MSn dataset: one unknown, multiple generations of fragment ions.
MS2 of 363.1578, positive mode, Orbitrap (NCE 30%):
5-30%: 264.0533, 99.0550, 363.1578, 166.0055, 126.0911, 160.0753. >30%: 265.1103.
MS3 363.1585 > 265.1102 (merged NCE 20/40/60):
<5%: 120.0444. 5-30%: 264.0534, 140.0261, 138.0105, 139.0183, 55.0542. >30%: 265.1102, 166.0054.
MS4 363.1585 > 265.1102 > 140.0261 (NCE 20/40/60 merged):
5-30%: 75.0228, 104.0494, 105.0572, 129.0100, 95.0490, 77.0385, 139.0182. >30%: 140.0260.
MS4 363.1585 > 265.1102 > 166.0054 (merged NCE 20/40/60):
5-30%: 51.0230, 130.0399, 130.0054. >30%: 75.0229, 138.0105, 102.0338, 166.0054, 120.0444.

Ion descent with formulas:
C18H24ClN4O2+ -(C4H6N2O)-> C14H18ClN2O+ -(C7H11NO)-> C7H7ClN+
C18H24ClN4O2+ -(C4H6N2O)-> C14H18ClN2O+ -(C6H13N)-> C8H5ClNO+
{"adduct": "[M+H]+", "formula": "C18H23ClN4O2", "name": "3-chloro-N-[(5-ethyl-1,3,4-oxadiazol-2-yl)methyl]-4-(2-methylpiperidine-1-carbonyl)aniline", "smiles": "CCc1nnc(CNc2ccc(C(=O)N3CCCCC3C)c(Cl)c2)o1"}
